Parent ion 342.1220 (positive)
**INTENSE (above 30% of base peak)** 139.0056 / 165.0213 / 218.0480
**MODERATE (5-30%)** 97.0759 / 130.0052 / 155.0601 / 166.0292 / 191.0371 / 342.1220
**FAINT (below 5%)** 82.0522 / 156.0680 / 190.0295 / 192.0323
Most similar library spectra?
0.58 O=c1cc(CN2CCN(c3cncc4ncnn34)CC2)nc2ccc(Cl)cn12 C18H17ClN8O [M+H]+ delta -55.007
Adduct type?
[M+H]+
Mass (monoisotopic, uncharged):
341.1156
Possible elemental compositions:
C8H19F4N5O3S (+0.7 ppm), C16H15F4N3O (-1.2 ppm), C16H16ClN7 (-2.5 ppm), C13H25ClNO5P (-3.4 ppm); 31 CHNOPSFCl formulas within 5 ppm
Elemental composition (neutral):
C16H16ClN7
Top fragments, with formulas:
166.0292 C8H7ClN2+; 165.0213 C8H6ClN2+; 97.0759 C5H9N2+
What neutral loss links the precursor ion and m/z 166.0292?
C8H10N5
Enter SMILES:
c1c(Cn2cc(Cn3ccnc3CC)nn2)nc2ccc(Cl)cn12
Instrument:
Orbitrap ID-X
Energy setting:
NCE 20/30/60 merged
